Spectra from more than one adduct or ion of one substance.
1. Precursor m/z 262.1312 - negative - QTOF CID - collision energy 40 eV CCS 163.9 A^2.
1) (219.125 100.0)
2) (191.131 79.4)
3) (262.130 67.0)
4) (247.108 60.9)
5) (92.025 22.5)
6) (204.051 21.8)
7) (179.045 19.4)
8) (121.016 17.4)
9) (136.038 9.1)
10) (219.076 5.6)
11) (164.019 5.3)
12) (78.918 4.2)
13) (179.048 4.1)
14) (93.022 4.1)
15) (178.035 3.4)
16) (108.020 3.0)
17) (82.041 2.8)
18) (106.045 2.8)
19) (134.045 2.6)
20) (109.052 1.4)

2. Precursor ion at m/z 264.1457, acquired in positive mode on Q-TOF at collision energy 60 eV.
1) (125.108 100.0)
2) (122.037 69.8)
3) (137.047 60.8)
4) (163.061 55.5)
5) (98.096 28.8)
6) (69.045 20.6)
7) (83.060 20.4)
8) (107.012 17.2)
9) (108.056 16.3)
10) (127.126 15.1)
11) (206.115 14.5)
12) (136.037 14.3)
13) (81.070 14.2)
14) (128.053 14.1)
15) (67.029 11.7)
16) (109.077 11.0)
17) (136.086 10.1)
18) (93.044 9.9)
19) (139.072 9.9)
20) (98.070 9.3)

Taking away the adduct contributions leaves 263.1385 from 262.1312 as [M-H]-; 263.1384 from 264.1457 as [M+H]+.
FORMULA	C12H17N5O2
FRAGMENTS	from the [M+H]+ precursor, 137.047 C5H5N4O+; 98.096 C6H12N+; 81.070 C6H9+
SMILES	Cn1c(=O)[nH]c(=O)c2[nH]c(N3CCCCCC3)nc21
NAME	8-(azepan-1-yl)-3-methyl-2,3,6,7-tetrahydro-1H-purine-2,6-dione
